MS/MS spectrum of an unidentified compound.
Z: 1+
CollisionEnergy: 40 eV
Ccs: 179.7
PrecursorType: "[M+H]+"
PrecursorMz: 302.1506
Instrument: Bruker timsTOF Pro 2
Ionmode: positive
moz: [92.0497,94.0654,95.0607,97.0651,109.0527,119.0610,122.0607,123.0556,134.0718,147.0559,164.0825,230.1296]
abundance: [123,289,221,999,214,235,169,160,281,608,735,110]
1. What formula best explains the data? C16H19N3O3
2. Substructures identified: amide; benzene ring
3. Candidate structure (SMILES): Cc1nc(COc2ccc(NC(=O)C3CC3(C)C)cc2)no1
4. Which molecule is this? (1S)-2,2-dimethyl-N-{4-[(5-methyl-1,2,4-oxadiazol-3-yl)methoxy]phenyl}cyclopropane-1-carboxamide
